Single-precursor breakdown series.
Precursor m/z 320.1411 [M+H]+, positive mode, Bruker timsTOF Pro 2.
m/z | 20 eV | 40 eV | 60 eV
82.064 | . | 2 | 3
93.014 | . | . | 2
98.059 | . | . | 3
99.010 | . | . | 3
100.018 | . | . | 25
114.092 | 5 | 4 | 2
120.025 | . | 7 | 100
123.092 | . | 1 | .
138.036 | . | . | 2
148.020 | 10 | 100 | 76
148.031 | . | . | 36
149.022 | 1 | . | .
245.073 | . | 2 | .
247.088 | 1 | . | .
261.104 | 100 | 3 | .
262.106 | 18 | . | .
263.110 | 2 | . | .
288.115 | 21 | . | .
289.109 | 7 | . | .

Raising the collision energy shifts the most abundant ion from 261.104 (C14H14FN2O2+) to 120.025 (C7H3FN+).
FRAGMENTS	288.115 C15H15FN3O2+, 261.104 C14H14FN2O2+, 148.020 C8H3FNO+, 120.025 C7H3FN+, 100.018 C7H2N+
FORMULA	C16H18FN3O3
SMILES	O=C(c1ccc(F)c(C#N)c1)N1CCCC1(COC)C(=O)NC
NAME	1-(3-cyano-4-fluorobenzoyl)-2-(methoxymethyl)-N-methylpyrrolidine-2-carboxamide
